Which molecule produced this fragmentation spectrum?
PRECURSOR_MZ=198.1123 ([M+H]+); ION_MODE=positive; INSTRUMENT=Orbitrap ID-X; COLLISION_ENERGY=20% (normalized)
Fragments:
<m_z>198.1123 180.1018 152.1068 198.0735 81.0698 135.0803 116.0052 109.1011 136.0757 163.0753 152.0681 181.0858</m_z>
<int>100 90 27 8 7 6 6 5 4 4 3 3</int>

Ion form [M+H]+; neutral M computed as 198.1123 - 1.0073 = 197.1050.
Note: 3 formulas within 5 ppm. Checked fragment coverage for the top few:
C8H17F2NS +0.2 ppm, 2%
C10H15NO3 -0.9 ppm, 92%
C5H16ClN5O +3.5 ppm, 0%
In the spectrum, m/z 180.1018 is attributed to C10H14NO2+ from C10H15NO3, which C8H17F2NS cannot reproduce.
Going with C10H15NO3 here - most fragments fit it, -0.9 ppm off, RDBE 4.
Fragment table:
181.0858 C10H13O3+, loss of ammonia (H3N)
180.1018 C10H14NO2+, loss of water (H2O)
163.0753 C10H11O2+, loss of H5NO
152.1068 C9H14NO+, loss of formic acid (or H2O + CO) (CH2O2)
136.0757 C8H10NO+, loss of C2H6O2
135.0803 C9H11O+, loss of CH5NO2
109.1011 C8H13+, loss of C2H3NO3
81.0698 C6H9+, loss of C4H7NO3
The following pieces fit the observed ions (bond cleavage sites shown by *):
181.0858 *C(=O)CC(C(=O)O)C1CCCCC1*
180.1018 *C(=O)C1CC(=O)NC2CCCCC21
152.1068 *C1CC(=O)NC2CCCCC12
136.0757 *CC(=O)NC1CCCCC1*
Annotation: O=C1CC(C(=O)O)C2CCCCC2N1, C10H15NO3
